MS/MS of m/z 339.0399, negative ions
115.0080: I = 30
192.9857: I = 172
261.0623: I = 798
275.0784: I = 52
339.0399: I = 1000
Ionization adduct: [M-H]-. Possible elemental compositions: C10H14F2N4O3S2 (-1.1 ppm), C11H7F3N8S (+1.6 ppm), C17H9FN2O5 (-7.0 ppm), C9H17Cl2F3N4S (-9.2 ppm); 128 CHNOPSFCl formulas within 10 ppm. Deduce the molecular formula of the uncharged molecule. C10H14F2N4O3S2. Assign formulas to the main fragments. 261.0623 C9H11F2N4OS-, 192.9857 C3H5N4O2S2-. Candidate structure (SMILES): CS(=O)(=O)Nc1nnc(NC(=O)C2CCCC(F)(F)C2)s1. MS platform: Bruker timsTOF Pro 2. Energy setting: 20 eV. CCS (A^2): 185.5.
